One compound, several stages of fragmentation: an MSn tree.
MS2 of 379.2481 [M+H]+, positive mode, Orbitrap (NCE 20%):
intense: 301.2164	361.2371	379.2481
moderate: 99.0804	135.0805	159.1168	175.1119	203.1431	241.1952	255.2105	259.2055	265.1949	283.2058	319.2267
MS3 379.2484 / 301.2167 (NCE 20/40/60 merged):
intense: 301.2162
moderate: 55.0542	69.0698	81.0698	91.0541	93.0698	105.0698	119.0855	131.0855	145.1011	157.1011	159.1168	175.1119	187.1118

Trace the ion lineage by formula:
C22H35O5+, minus C2H6O3 gives C20H29O2+
Identify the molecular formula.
C22H34O5
Tentative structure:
CC(=O)OCC1=CC(=O)CC2C1(C)CCC(C)C2(C)CCC(C)CC(=O)O
